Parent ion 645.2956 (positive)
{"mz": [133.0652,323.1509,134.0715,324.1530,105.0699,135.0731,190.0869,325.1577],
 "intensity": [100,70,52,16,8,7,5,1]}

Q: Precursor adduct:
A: [2M+H]+
Q: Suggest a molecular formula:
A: C18H18N4O2
Q: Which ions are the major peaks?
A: 323.1509 C18H19N4O2+, 190.0869 C11H12NO2+, 134.0715 C7H8N3+, 133.0652 C9H9O+, 105.0699 C8H9+
Q: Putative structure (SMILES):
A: C(NC(=O)c1c(C)cccc1C)C(=O)Nc1ccc2c[nH]nc2c1
Q: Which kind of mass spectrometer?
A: Bruker timsTOF Pro 2
Q: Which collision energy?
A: 20/40/60 eV combined
Q: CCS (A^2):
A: 257.9
